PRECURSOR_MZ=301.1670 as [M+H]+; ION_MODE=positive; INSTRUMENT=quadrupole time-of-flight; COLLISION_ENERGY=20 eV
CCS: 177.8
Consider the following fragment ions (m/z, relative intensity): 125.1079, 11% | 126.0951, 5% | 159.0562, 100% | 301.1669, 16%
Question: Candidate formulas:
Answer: C16H20N4O2 (+3.7 ppm), C10H22F2N4O4 (-4.0 ppm), C12H26ClFN2O3 (-6.2 ppm), C13H24N4O2S (-7.6 ppm), C15H24O6 (+8.1 ppm); 25 CHNOPSFCl formulas within 10 ppm
Question: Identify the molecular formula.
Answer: C16H20N4O2
Question: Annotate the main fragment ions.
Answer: 159.0562 C9H7N2O+, 125.1079 C7H13N2+
Question: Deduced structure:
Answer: CC(CN1CCCC1=O)NC(=O)c1ccc2c(c1)ncn2C
